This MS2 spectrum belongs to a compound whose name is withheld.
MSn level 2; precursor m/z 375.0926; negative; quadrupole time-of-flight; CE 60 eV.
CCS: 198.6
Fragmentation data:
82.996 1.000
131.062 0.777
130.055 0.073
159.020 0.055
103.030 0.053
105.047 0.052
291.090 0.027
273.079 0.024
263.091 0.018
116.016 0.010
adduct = [M-H]-
neutral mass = 376.0994
precursor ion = C20H15N4O2S-
fragments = 131.062 C8H7N2-, 130.055 C8H6N2-, 82.996 C4H3S-
formula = C20H16N4O2S
rdbe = 15
groups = amide, benzene ring, pyridine, thiophene, imidazole
smiles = Cc1ccn2cc(C(=O)Nc3cccc(NC(=O)c4cccs4)c3)nc2c1
